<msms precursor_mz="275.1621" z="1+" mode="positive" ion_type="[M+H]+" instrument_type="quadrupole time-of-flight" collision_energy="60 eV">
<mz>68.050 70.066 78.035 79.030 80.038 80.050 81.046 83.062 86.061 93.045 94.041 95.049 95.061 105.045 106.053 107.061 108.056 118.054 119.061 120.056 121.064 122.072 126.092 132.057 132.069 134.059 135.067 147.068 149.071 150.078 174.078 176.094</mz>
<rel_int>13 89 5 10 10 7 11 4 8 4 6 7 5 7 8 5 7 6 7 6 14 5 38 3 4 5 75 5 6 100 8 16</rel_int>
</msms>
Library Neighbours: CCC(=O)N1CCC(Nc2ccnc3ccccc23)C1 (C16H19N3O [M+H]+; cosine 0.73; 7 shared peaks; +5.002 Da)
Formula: C13H18N6O
Fragments: 176.094 C8H10N5+, 150.078 C6H8N5+, 135.067 C6H7N4+, 126.092 C7H12NO+, 70.066 C4H8N+
Smiles: CCC(=O)N1CCC(Nc2ccc3nnc(C)n3n2)C1
